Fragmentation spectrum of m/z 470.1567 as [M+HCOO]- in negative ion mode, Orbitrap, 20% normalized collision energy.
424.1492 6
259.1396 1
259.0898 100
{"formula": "C23H24FN3O2S", "fragments": "424.1492 C23H23FN3O2S-", "smiles": "CCc1c(C#N)c(SCCC(=O)Nc2ccc(F)cc2)nc2c1C(=O)CC(C)(C)C2"}
